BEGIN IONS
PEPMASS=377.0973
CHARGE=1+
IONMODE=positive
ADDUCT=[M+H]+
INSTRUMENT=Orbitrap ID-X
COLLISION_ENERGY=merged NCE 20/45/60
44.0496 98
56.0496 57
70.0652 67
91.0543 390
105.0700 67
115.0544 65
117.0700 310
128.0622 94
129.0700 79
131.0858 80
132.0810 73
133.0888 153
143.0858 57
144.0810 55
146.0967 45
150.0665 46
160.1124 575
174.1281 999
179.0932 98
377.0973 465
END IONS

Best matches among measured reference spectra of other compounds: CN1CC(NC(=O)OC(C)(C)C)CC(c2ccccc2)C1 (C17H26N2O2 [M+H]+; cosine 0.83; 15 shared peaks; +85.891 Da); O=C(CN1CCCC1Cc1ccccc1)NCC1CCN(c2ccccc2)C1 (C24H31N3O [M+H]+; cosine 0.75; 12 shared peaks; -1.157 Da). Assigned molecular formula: C17H21BrN4O. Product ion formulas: 174.1281 C12H16N+, 160.1124 C11H14N+, 91.0543 C7H7+. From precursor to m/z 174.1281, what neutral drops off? C5H6BrN3O. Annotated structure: CN1CC(Nc2cnn(C)c(=O)c2Br)CC(c2ccccc2)C1.
